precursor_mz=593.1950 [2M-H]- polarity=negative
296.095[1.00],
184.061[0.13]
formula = C14H16FNO5
fragments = 184.061 C8H10NO4-
name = 4-[3-(2-fluorophenoxy)propanoyl]morpholine-2-carboxylic acid
smiles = O=C(O)C1CN(C(=O)CCOc2ccccc2F)CCO1
instrument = Bruker timsTOF Pro 2
collision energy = 20 eV
ccs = 229.4
